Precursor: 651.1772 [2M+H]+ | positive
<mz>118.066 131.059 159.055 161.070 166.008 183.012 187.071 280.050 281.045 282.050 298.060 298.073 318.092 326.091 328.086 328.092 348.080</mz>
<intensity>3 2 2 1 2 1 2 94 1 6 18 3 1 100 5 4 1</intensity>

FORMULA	C12H15N5O4S
SMILES	CCOC(=O)c1cc(S(=O)(=O)Nc2nnn(C)n2)ccc1C
INSTRUMENT	Bruker timsTOF Pro 2
COLLISION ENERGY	stepped 20/40/60 eV
CCS	232.6
